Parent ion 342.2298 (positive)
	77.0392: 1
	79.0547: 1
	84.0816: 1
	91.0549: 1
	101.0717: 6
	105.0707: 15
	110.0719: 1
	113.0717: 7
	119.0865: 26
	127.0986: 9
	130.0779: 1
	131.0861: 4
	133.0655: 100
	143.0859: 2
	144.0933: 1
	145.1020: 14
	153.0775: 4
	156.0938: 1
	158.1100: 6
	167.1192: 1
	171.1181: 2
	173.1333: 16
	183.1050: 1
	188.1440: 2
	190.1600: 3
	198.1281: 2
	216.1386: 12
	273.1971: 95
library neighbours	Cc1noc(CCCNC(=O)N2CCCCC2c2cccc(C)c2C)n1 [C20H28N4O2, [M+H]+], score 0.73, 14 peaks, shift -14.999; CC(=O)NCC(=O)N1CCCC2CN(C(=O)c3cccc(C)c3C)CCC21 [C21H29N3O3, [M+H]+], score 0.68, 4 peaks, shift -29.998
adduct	[M+H]+
neutral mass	341.2216
candidate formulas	C18H32ClN3O (-2.5 ppm), C19H27N5O (+2.8 ppm), C15H32FNO6 (+3.4 ppm), C13H29F2N5O3 (-3.9 ppm), C13H32ClN5O3 (+9.2 ppm); 17 CHNOPSFCl formulas within 10 ppm
formula	C19H27N5O
fragments	273.1971 C17H25N2O+; 173.1333 C13H17+; 119.0865 C9H11+
rdbe	9
smiles	Cc1cccc(C2CCCCN2C(=O)NC(C)Cn2cncn2)c1C
instrument	Bruker timsTOF Pro 2
collision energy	40 eV
ccs	179.2
